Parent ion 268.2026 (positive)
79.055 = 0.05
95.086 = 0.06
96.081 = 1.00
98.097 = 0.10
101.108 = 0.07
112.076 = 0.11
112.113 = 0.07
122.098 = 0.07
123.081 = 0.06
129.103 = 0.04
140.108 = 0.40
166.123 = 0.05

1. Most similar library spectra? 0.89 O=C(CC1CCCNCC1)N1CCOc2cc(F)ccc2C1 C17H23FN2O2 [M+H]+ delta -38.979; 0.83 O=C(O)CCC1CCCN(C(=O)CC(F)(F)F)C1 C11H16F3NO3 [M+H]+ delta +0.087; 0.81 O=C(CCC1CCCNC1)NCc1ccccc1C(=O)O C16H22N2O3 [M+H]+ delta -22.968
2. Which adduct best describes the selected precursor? [M+H]+
3. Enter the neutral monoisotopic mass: 267.1947
4. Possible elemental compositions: C7H25N9S (-0.1 ppm), C14H25N3O2 (+2.4 ppm), C9H26ClN7 (+5.6 ppm); 5 CHNOPSFCl formulas within 10 ppm
5. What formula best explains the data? C14H25N3O2
6. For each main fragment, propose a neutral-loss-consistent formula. 140.108 C8H14NO+; 122.098 C8H12N+; 112.113 C7H14N+; 112.076 C6H10NO+; 101.108 C5H13N2+; 98.097 C6H12N+; 96.081 C6H10N+; 95.086 C7H11+
7. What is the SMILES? C1(CC(=O)N2CCNC(=O)C2(C)C)CCCNCC1
8. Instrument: Bruker timsTOF Pro 2
9. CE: 40 eV
